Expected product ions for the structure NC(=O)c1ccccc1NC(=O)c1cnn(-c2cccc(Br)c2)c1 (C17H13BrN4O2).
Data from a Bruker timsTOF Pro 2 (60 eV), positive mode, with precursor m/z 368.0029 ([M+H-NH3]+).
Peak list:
# m/e	rel_int
88.0308	44
90.0344	522
115.0419	451
142.0532	585
146.0241	258
154.9505	122
170.0491	360
181.9605	58
193.9595	112
221.9575	56
248.9670	999
Ion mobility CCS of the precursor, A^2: 179.9
